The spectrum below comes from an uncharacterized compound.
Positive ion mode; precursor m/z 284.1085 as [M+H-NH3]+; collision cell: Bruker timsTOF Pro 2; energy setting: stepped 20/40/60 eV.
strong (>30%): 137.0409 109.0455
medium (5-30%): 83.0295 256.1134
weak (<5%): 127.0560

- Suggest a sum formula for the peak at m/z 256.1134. C16H15FNO+
- Based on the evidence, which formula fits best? C17H17FN2O2
- Calculate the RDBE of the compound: 10
- Report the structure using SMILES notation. Cc1cc(C(=O)NC(C)(C(N)=O)c2ccccc2)ccc1F
